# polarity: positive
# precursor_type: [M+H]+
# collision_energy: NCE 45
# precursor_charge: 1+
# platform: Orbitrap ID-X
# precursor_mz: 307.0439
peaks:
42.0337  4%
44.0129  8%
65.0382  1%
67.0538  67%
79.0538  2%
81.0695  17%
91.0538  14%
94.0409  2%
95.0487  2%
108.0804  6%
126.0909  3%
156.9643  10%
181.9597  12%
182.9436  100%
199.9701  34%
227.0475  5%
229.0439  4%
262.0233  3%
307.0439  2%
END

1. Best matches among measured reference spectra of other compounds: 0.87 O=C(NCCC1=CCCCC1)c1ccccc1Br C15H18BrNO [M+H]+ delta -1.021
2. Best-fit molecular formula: C14H15BrN2O
3. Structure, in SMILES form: O=C(NN=C1CC2CCC1C2)c1ccccc1Br
